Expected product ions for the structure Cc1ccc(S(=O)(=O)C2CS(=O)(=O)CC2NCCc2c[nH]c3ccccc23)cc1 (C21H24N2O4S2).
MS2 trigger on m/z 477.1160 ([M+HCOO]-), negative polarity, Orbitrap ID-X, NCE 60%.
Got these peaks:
s, over 30%: [185.107 155.016 61.988]
m, 5 to 30%: [63.962 [O2S-]]
